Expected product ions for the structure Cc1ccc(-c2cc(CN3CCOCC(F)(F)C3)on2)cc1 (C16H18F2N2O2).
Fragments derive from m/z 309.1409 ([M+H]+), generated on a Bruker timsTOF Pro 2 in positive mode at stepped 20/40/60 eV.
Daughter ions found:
<peak mz="150.073" i="100"/> C6H10F2NO+, <peak mz="172.076" i="16"/>, <peak mz="91.055" i="13"/> C4H8FO+, <peak mz="309.142" i="12"/> C16H19F2N2O2+, <peak mz="106.047" i="12"/> C4H6F2N+, <peak mz="144.082" i="5"/>, <peak mz="120.062" i="4"/> C5H8F2N+, <peak mz="119.051" i="4"/>, <peak mz="115.055" i="3"/> C6H8FO+, <peak mz="117.070" i="3"/>
